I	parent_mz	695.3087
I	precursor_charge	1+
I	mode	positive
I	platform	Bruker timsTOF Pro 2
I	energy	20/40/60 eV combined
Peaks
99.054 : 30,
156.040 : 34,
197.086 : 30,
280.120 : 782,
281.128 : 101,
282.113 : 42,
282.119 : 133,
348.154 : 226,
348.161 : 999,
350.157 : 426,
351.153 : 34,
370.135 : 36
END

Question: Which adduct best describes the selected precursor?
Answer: [2M+H]+
Question: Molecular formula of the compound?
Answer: C17H22ClN5O
Question: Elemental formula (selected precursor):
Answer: C34H45Cl2N10O2+
Question: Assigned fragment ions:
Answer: 280.120 C15H14N5O+, 99.054 C4H7N2O+
Question: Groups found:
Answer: aniline nitrogen; urea; benzene ring; pyrrolidine; imidazole; aryl chloride
Question: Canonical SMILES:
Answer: O=C(NCCCn1ccnc1)NC1CCN(c2cccc(Cl)c2)C1
